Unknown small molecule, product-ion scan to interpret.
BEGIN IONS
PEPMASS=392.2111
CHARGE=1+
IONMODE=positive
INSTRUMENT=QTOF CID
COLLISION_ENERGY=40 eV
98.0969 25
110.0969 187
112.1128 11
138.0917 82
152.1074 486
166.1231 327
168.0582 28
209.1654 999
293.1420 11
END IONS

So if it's [M+H]+, the molecule itself is 392.2111 - 1.0073 = 391.2038 Da.
63 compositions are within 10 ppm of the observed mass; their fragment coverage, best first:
C16H27F2N5O4 +1.8 ppm, 99%
C21H30ClN3O2 +3.0 ppm, 99%
C20H30N3O3P +3.4 ppm, 99%
Product-ion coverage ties C21H30ClN3O2 with C16H27F2N5O4; formula assigned as C21H30ClN3O2 (+3.0 ppm, RDBE 8).
Explaining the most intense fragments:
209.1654 C12H21N2O+, loss of C9H10ClNO
166.1231 C10H16NO+, loss of C11H15ClN2O
152.1074 C9H14NO+, loss of C12H17ClN2O
138.0917 C8H12NO+, loss of C13H19ClN2O
110.0969 C7H12N+, loss of C14H19ClN2O2
Bond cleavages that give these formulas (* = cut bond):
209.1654 *C(C)N1CCC(N2CCCCC2=O)CC1
166.1231 *CCC(CC*)N1CCCCC1=O
110.0969 *C1CCN(C(*)C)CC1
Structure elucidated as Cc1cc(C)c(NC(=O)C(C)N2CCC(N3CCCCC3=O)CC2)c(Cl)c1; its formula is C21H30ClN3O2.
